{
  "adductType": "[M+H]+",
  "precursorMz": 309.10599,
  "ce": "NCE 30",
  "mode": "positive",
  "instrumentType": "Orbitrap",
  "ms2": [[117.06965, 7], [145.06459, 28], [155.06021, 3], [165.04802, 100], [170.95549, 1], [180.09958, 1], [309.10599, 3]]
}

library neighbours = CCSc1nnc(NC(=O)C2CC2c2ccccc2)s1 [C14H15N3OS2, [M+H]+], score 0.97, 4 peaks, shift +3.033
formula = C18H16N2OS
smiles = Cc1ccc2nc(NC(=O)C3CC3c3ccccc3)sc2c1
name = N-(6-Methyl-1,3-benzothiazol-2-yl)-2-phenylcyclopropanecarboxamide
